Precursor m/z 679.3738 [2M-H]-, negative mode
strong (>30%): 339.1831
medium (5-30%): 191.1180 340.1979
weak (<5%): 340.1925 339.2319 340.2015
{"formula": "C19H24N4O2", "fragments": "339.1831 C19H23N4O2-; 191.1180 C11H15N2O-", "smiles": "CCC(C)NC(=O)c1ccc(NC(=O)C2CCn3cncc3C2)cc1", "instrument": "Bruker timsTOF Pro 2", "collision_energy": "60 eV", "ccs": "271.3"}
